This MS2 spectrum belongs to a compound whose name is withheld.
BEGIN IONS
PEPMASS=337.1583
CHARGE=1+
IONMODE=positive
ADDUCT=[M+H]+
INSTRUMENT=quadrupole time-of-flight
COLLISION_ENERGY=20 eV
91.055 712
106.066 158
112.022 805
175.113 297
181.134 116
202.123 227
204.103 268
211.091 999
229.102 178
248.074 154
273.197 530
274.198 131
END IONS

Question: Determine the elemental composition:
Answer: C17H24N2O3S
Question: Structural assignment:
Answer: CN(C(=O)C1CCN(S(=O)(=O)Cc2ccccc2)CC1)C1CC1
Question: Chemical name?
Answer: N-cyclopropyl-N-methyl-1-phenylmethanesulfonylpiperidine-4-carboxamide
